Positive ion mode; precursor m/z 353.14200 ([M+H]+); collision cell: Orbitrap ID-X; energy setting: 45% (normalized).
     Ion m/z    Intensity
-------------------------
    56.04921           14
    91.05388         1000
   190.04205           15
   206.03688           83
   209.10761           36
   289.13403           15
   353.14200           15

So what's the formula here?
C21H21ClN2O
Assigned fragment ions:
209.10761 C14H13N2+, 206.03688 C11H9ClNO+, 91.05388 C7H7+
Detected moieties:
alcohol, tertiary amine, benzene ring, pyridine, piperidine, aryl chloride
Best-matching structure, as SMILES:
OC1(c2cc3ccccc3nc2Cl)CCN(Cc2ccccc2)CC1
